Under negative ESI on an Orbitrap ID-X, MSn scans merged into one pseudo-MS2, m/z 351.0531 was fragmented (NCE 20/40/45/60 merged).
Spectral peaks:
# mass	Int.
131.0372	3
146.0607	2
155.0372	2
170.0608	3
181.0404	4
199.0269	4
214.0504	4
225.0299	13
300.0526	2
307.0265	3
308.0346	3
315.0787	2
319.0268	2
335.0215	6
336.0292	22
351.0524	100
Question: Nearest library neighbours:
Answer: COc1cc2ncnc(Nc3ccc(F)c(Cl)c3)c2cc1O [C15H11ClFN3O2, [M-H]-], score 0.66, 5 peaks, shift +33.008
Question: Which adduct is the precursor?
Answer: [M-H]-
Question: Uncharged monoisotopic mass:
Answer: 352.0615
Question: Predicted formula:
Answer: C19H13ClN2O3
Question: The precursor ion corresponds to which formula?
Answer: C19H12ClN2O3-
Question: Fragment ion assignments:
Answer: 336.0292 C18H9ClN2O3-; 335.0215 C18H8ClN2O3-; 225.0299 C12H5N2O3-; 214.0504 C12H8NO3-; 181.0404 C11H5N2O-
Question: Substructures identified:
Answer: ketone; phenol; aniline nitrogen; benzene ring; indole; aryl chloride
Question: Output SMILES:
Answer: Cn1c2c(c3cc(O)ccc31)C(=O)C(Nc1ccc(Cl)cc1)=CC2=O
Question: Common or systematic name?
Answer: Antifungal agent 1
